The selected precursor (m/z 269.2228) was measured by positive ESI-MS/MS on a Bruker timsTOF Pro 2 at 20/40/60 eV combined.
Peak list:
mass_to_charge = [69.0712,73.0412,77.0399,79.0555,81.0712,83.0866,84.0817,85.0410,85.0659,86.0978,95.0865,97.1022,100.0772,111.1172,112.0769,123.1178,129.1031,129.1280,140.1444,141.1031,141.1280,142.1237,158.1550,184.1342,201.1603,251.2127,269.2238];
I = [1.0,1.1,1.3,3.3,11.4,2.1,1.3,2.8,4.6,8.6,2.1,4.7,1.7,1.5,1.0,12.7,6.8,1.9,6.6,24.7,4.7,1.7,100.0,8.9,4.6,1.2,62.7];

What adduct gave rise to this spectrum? [M+H]+. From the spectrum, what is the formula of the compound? C15H28N2O2. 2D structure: CC1CC1CNC(=O)NCC1CCOC1C(C)(C)C.
